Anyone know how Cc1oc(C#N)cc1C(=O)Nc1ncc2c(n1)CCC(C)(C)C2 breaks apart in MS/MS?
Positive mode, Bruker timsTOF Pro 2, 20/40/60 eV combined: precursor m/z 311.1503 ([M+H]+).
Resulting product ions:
311.151 100 C17H19N4O2+
134.024 69 C7H4NO2+
161.108 20 C10H13N2+
178.134 16 C10H16N3+
179.118 9
107.086 6
204.114 6 C11H14N3O+
293.139 5 C17H17N4O+
146.084 4 C9H10N2+
91.055 4
122.072 3 C6H8N3+
119.086 3
CCS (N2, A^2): 181.0
